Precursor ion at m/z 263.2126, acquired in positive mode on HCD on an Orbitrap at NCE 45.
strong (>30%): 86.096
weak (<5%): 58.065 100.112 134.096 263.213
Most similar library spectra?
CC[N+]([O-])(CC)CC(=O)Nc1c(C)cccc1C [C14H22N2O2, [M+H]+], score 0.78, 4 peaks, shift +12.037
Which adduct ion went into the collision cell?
[M]+
Which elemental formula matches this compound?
C16H27N2O+
Calculated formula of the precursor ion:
C16H27N2O+
Interpreted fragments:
86.096 C5H12N+
Compound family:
Organic acids and derivatives > Carboxylic acids and derivatives > Amino acids, peptides, and analogues
Structural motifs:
amide, quaternary ammonium, benzene ring
Assigned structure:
CC[N+](CC)(CC)CC(=O)Nc1c(C)cccc1C
